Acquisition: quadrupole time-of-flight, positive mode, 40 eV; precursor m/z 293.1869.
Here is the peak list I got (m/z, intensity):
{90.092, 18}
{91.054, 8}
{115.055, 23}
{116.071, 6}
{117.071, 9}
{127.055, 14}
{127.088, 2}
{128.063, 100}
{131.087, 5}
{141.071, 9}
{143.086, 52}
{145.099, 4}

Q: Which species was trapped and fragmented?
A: [M+H]+
Q: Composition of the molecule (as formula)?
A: C16H24N2O3
Q: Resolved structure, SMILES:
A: CCC(CO)NC(=O)NCC1CCOC1c1ccccc1
